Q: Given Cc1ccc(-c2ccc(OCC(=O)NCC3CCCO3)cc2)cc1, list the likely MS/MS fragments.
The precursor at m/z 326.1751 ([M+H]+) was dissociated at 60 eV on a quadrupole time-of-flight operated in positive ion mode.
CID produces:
Tall, over 30% | 152.0628 154.0784 165.0705
Medium, 5 to 30% | 141.0703 151.0546 167.0857 183.0813 184.0881
